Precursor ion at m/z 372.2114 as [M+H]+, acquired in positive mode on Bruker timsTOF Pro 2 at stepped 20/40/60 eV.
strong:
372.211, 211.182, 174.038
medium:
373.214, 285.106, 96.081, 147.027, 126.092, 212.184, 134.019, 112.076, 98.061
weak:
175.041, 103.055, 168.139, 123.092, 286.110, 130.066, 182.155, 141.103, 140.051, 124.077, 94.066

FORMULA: C21H29N3OS
RDBE: 9
GROUPS: amide, tertiary amine, benzene ring, piperidine, thiazole
SMILES: CC(C)C(C)NC(=O)C1CCN(Cc2ncc(-c3ccccc3)s2)CC1
